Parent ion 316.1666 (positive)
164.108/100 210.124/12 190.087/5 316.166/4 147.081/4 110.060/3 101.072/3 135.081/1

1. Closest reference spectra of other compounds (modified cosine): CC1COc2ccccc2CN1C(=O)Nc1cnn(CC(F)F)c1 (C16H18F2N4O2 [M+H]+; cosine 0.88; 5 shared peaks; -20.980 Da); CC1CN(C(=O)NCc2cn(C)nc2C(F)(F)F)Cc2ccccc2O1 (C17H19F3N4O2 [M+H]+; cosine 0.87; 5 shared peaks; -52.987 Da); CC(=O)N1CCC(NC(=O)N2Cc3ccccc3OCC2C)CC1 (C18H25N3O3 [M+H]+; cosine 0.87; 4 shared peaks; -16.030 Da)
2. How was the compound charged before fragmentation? [M+H]+
3. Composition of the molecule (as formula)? C17H21N3O3
4. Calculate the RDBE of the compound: 9
5. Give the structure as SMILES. Cc1cc(CCNC(=O)N2Cc3ccccc3OCC2C)on1
6. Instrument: Bruker timsTOF Pro 2
7. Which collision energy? 20 eV
8. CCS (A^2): 168.6
